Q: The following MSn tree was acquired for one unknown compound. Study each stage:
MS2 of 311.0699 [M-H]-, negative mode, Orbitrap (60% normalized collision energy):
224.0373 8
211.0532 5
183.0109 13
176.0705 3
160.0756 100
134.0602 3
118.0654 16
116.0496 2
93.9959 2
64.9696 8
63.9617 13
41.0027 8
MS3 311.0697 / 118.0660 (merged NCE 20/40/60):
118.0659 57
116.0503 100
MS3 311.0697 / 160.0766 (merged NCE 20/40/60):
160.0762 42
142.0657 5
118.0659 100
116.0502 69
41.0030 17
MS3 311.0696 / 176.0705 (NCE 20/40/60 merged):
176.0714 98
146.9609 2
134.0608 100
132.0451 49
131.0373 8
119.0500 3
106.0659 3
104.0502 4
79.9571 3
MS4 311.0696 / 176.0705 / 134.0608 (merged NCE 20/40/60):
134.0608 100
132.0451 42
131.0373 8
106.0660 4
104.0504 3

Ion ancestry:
C13H15N2O5S-, minus C5H7NO5S gives C8H8N-
C13H15N2O5S-, minus C3H5NO4S gives C10H10NO-
Question: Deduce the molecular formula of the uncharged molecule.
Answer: C13H16N2O5S
Question: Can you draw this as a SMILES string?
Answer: CC(=O)N1CCc2ccc(S(=O)(=O)N(C)CC(=O)O)cc21
